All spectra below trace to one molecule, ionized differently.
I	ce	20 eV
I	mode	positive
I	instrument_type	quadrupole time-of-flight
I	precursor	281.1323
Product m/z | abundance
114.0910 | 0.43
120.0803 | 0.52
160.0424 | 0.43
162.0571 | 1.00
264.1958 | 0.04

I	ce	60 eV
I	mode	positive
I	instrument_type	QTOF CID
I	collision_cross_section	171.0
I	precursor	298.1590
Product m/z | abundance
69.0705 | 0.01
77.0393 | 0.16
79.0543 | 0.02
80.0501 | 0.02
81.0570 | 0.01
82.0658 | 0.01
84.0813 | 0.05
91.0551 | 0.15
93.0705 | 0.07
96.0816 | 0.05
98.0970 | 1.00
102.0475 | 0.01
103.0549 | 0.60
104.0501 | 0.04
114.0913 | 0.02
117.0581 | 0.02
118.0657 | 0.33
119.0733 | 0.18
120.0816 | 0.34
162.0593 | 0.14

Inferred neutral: 297.1516 from 281.1323 as [M+H-NH3]+; 297.1517 from 298.1590 as [M+H]+
FORMULA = C14H23N3O2S
FRAGMENTS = from the [M+H-NH3]+ precursor, 162.0571 C6H12NO2S+, 160.0424 C6H10NO2S+, 120.0803 C8H10N+
SMILES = N1CCC(CS(=O)(=O)NCC(N)c2ccccc2)CC1
NAME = N-(2-amino-2-phenylethyl)-1-(piperidin-4-yl)methanesulfonamide
